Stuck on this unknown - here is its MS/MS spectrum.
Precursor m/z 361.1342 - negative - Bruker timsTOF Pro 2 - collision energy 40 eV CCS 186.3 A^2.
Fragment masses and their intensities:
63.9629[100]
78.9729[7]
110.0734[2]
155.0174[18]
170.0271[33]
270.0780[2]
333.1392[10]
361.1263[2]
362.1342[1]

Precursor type [M-H]-; M(neutral) = 361.1342 + 1.0073 = 362.1415 Da.
91 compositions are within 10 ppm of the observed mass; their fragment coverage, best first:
C17H22N4O3S +0.6 ppm, 99%
C14H23FN4O4S -2.6 ppm, 99%
C11H23N8O2PS +3.4 ppm, 99%
C15H27N2O4PS -4.0 ppm, 98%
Equal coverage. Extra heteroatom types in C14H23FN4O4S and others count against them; C17H22N4O3S stands (+0.6 ppm, RDBE 9).
Interpretation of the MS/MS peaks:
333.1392 C16H21N4O2S-, loss of carbon monoxide (CO)
170.0271 C7H8NO2S-, loss of C10H13N3O
155.0174 C7H7O2S-, loss of C10H14N4O
78.9729 HNO2S-, loss of C17H20N3O
63.9629 O2S-, loss of C17H21N4O
Explained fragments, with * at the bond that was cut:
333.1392 *C(CCCN(*)c1cc(C)nn1C)NS(=O)(=O)Cc1ccccc1
170.0271 *NS(=O)(=O)Cc1ccccc1
155.0174 *S(=O)(=O)Cc1ccccc1
78.9729 *NS(*)(=O)=O
Candidate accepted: Cn1nc(C)cc1N1CCCC(NS(=O)(=O)Cc2ccccc2)C1=O, C17H22N4O3S.
